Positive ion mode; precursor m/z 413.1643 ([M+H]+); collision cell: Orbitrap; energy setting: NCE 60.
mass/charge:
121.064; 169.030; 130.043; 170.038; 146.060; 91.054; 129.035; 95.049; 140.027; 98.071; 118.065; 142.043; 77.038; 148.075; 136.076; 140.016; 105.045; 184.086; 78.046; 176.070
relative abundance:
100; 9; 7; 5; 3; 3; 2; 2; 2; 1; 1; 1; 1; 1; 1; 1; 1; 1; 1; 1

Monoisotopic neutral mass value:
412.1569
Molecular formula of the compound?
C21H24N4O3S
Which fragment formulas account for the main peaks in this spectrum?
170.038 C6H8N3OS+; 169.030 C6H7N3OS+; 146.060 C9H8NO+; 130.043 C4H8N3S+; 121.064 C8H9O+
Substructure-indicative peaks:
121.064 = methoxybenzyl; 91.054 = benzyl/tropylium
Structural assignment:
COc1ccc(CNC(=O)CSc2nnc(COc3ccccc3C)n2C)cc1
